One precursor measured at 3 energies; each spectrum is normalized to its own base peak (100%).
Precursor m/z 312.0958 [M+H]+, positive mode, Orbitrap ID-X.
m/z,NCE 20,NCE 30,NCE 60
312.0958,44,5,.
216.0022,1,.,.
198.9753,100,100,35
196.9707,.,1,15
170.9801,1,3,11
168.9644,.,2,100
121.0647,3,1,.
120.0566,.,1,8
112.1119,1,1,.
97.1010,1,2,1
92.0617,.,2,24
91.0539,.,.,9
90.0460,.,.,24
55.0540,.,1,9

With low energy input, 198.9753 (C8H8BrO+) is the prominent product ion; with high energy input, 168.9644 (C7H6Br+) is.
Q: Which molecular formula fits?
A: C15H22BrNO
Q: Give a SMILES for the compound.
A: COc1ccc(Br)cc1CNC1CCCCC1C
Q: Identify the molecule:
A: N-(5-bromo-2-methoxybenzyl)-2-methylcyclohexanamine
